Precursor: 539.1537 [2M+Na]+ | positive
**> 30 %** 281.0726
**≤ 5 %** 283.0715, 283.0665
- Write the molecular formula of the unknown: C14H14N2OS
- Instrument: Bruker timsTOF Pro 2
- CE: 20 eV
- CCS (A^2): 233.8
